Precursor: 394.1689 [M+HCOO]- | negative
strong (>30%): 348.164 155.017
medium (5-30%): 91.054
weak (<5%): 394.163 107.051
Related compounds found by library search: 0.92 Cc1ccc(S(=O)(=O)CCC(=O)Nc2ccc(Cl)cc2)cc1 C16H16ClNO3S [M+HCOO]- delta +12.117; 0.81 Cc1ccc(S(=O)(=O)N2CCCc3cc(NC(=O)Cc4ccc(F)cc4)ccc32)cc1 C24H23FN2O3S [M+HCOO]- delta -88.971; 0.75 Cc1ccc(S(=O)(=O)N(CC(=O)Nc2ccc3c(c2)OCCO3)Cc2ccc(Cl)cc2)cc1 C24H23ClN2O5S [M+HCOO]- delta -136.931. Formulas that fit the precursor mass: C19H27NO3S (-1.3 ppm), C17H21F2N5O (-2.1 ppm), C22H23NO3 (+8.3 ppm); 41 CHNOPSFCl formulas within 10 ppm. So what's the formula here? C19H27NO3S. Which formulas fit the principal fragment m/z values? 348.164 C19H26NO3S-, 155.017 C7H7O2S-, 91.054 C7H7-. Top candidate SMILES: Cc1ccc(S(=O)(=O)CCC(=O)NC(C)C2CC3CCC2C3)cc1. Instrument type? Bruker timsTOF Pro 2. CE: stepped 20/40/60 eV. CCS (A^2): 194.6.
